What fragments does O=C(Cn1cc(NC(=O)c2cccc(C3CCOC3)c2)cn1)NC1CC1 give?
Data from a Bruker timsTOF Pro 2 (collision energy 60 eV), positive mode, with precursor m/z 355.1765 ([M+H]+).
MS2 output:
{"m_z": [211.087, 175.076, 145.065, 128.062, 119.050, 117.070, 115.055, 91.055], "intensity": [32, 100, 20, 21, 69, 21, 39, 74], "annotation": ["C13H11N2O+", "C11H11O2+", "C10H9O+", "C10H8+", "C8H7O+", "C9H9+", "C9H7+", "C7H7+"]}
Ion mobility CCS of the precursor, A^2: 199.6
